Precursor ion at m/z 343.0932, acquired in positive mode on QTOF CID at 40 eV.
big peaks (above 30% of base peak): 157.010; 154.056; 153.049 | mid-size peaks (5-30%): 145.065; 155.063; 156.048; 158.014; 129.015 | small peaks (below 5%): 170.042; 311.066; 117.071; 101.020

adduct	[M+H]+
candidate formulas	C14H21ClF2O3S (-2.6 ppm), C15H16F2N2O3S (+2.8 ppm), C12H16Cl2N8 (-4.6 ppm), C10H16F6N2O2S (+6.6 ppm), C13H15F5N2OS (+9.9 ppm); 105 CHNOPSFCl formulas within 10 ppm
formula	C15H16F2N2O3S
fragments	170.042 C8H6F2NO+; 157.010 C7H3F2O2+; 154.056 C7H10N2S+; 153.049 C7H9N2S+; 129.015 C6H3F2O+
smiles	Fc1cc(C(=O)N(C)Cc2csc(C(C)OC)n2)cc(F)c1O
